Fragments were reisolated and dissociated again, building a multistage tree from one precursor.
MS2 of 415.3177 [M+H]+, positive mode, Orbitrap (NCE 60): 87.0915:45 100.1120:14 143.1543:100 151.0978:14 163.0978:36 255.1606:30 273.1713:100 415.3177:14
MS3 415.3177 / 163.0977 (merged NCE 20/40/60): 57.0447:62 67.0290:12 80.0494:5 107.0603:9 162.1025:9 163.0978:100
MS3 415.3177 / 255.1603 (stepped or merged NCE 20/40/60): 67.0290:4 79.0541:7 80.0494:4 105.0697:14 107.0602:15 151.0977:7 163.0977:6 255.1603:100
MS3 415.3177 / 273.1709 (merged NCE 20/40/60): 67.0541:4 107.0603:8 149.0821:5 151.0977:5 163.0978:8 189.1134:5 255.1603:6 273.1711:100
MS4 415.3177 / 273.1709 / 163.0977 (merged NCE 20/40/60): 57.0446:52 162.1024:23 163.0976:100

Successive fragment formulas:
C23H39N6O+, minus C15H28N2O gives C8H11N4+
C23H39N6O+, minus C8H20N2O gives C15H19N4+
C23H39N6O+, minus C8H18N2 gives C15H21N4O+, minus C7H10O gives C8H11N4+
Composition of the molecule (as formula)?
C23H38N6O
Give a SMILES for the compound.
CC(C)CN1CCN(C(=O)CCC2CCN(c3cc(NC4CC4)ncn3)CC2)CC1
